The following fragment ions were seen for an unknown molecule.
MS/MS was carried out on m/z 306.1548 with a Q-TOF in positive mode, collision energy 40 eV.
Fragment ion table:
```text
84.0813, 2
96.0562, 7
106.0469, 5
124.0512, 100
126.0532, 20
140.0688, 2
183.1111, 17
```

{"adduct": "[M+H]+", "formula": "C12H18F3N5O", "smiles": "CC1CN(C(=O)Nc2ccn(C)n2)CCN1CC(F)(F)F", "name": "3-methyl-N-(1-methyl-1H-pyrazol-3-yl)-4-(2,2,2-trifluoroethyl)piperazine-1-carboxamide"}
